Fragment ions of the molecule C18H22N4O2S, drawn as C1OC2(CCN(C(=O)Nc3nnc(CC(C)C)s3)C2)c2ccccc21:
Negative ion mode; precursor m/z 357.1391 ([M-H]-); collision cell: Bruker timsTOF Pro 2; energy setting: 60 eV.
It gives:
#Product m/z, int [%]
242.093, 68
197.069, 3
174.092, 22
172.077, 100
170.059, 4
156.082, 61
154.066, 8
146.098, 3
144.082, 79
142.067, 40
140.051, 4
129.071, 2
119.050, 2
117.071, 52
116.049, 3
115.056, 32
77.039, 2
70.030, 5
